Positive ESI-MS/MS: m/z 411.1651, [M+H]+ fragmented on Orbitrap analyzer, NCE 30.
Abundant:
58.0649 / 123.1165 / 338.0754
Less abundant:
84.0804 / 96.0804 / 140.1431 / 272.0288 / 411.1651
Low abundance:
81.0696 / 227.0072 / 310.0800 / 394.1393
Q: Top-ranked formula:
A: C20H31BrN2O2
Q: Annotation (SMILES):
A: CC(C)c1ccc(OCC(=O)NC2CC(C)(C)NC(C)(C)C2)c(Br)c1
